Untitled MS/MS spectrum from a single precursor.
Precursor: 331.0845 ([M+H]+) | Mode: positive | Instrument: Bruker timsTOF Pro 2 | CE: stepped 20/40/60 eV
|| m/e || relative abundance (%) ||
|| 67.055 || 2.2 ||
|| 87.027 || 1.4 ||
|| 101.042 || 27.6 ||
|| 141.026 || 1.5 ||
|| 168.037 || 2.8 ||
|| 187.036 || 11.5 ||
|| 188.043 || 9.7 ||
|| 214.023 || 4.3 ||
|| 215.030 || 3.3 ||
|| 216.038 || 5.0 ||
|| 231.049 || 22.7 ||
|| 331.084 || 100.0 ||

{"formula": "C13H13F3N4OS", "name": "N-(thian-3-yl)-3-(trifluoromethyl)imidazo[1,5-a]pyrazine-1-carboxamide", "smiles": "O=C(NC1CCCSC1)c1nc(C(F)(F)F)n2ccncc12"}
